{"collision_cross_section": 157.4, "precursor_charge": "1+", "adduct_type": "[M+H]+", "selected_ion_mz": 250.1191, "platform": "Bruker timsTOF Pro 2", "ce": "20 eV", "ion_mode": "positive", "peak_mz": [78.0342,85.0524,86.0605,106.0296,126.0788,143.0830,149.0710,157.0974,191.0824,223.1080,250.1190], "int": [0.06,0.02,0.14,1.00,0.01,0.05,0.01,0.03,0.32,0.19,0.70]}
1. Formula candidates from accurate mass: C12H15N3O3 (+1.9 ppm), C9H16FN3O4 (-2.7 ppm), C10H12FN7 (-8.0 ppm), C12H15F4N (-9.0 ppm), C12H18ClF2N (+9.0 ppm); 10 CHNOPSFCl formulas within 10 ppm
2. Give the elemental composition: C12H15N3O3
3. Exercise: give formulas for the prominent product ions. 223.1080 C11H15N2O3+, 191.0824 C10H11N2O2+, 106.0296 C6H4NO+, 86.0605 C4H8NO+, 78.0342 C5H4N+
4. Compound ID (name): 4-[(5-cyanofuran-2-yl)methyl]-N-methylmorpholine-2-carboxamide
5. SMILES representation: CNC(=O)C1CN(Cc2ccc(C#N)o2)CCO1
